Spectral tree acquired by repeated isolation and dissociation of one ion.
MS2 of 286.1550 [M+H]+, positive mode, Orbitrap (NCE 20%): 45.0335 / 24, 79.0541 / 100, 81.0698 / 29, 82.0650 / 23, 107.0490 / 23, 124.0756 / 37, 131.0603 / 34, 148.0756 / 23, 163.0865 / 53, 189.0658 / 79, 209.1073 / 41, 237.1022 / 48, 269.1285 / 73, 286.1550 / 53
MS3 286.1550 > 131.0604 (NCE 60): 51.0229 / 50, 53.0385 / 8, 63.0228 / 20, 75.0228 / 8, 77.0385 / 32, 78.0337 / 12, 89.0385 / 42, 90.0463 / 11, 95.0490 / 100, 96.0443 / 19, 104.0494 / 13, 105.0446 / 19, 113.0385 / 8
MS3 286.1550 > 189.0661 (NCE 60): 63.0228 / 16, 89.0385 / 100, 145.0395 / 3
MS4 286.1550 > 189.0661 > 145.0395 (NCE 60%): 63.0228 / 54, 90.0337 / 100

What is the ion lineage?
C16H20N3O2+ -(C8H13NO2)-> C8H7N2+
C16H20N3O2+ -(C6H11N)-> C10H9N2O2+ -(C2H4O)-> C8H5N2O+
Which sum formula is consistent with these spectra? C16H19N3O2. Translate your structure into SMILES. COCc1ccc(-c2noc(C3CC(N)C4CC34)n2)cc1.
